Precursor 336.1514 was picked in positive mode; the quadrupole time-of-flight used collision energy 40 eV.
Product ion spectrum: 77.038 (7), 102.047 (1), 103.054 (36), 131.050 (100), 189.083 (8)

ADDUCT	[M+H]+
FRAGMENTS	189.083 C11H10FN2+; 131.050 C9H7O+; 103.054 C8H7+
FORMULA	C20H18FN3O
RDBE	13
GROUPS	amide, benzene ring, pyrazole, aryl fluoride
SMILES	C=Cc1ccc(C(=O)NCCc2ccn(-c3ccc(F)cc3)n2)cc1
